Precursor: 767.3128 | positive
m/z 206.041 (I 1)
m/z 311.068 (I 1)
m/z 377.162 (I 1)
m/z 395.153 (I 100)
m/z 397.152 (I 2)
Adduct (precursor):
[2M+Na]+
What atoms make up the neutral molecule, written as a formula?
C19H24N4O2S
MS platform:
Bruker timsTOF Pro 2
CE:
60 eV
Collision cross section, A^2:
285.1
